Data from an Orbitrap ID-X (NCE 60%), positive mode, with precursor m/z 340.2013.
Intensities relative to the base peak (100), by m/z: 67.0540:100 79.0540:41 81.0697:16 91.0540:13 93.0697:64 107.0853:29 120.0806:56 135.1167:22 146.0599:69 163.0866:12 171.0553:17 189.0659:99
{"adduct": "[M+H]+", "neutral_mass": "339.1947", "precursor_ion": "C20H26N3O2+", "fragments": "189.0659 C10H9N2O2+; 146.0599 C9H8NO+; 135.1167 C10H15+; 120.0806 C8H10N+; 107.0853 C8H11+; 93.0697 C7H9+; 79.0540 C6H7+; 67.0540 C5H7+", "diagnostic_ions": "91.0540 = benzyl/tropylium", "formula": "C20H25N3O2", "rdbe": "10", "groups": "lactam; urea; benzene ring", "smiles": "O=C(Nc1ccc2c(c1)C(=O)NCC2)NC1CC2CC1C1CCCC21"}
